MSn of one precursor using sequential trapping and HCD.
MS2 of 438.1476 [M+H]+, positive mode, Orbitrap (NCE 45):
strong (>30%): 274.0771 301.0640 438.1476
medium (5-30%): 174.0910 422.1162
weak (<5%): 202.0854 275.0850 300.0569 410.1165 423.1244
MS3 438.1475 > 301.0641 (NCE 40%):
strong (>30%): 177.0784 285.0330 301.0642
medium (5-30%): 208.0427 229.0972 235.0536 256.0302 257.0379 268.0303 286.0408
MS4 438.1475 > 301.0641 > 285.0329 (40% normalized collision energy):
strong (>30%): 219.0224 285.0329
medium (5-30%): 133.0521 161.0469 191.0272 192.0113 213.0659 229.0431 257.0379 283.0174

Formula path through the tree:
C23H24N3O4S+ -(C8H11NO)-> C15H13N2O3S+ -(CH4)-> C14H9N2O3S+
Q: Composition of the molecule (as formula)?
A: C23H23N3O4S
Q: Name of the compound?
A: 2-[6-(3,4-DIMETHOXYPHENYL)IMIDAZO[2,1-B][1,3]THIAZOL-3-YL]-N-(2-ETHOXYPHENYL)ACETAMIDE
Q: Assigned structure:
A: CCOc1ccccc1NC(=O)Cc1csc2nc(-c3ccc(OC)c(OC)c3)cn12
